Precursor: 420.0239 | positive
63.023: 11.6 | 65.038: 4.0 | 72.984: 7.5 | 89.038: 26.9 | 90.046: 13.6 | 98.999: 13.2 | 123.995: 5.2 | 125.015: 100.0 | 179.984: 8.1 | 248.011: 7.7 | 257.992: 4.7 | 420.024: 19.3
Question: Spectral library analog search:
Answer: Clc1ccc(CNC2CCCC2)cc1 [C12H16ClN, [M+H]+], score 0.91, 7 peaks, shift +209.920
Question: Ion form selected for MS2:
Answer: [M+H]+
Question: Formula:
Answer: C18H14ClN3O3S2
Question: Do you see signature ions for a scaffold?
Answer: 125.015 = chlorobenzyl
Question: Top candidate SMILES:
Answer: O=C(Nc1nnc(SCc2ccccc2Cl)s1)C1COc2ccccc2O1
Question: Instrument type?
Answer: Orbitrap ID-X, MSn scans merged into one pseudo-MS2
Question: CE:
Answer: merged NCE 20/30/40/60
